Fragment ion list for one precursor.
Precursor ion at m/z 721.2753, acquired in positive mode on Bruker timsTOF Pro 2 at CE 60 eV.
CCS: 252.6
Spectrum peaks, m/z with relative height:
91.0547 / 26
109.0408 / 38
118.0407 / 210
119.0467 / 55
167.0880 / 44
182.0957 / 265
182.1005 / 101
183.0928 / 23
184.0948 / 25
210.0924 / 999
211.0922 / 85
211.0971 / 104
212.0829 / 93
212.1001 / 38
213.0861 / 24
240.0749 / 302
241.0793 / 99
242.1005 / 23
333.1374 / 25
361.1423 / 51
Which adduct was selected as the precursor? [2M+H]+
What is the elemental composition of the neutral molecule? C19H16N6O2
Proposed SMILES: Cn1ncc2c(=O)n(Cc3ccc(C(=O)Nc4ccccc4)cc3)nnc21
Putative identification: 4-({7-methyl-4-oxo-3H,4H,7H-pyrazolo[3,4-d][1,2,3]triazin-3-yl}methyl)-N-phenylbenzamide
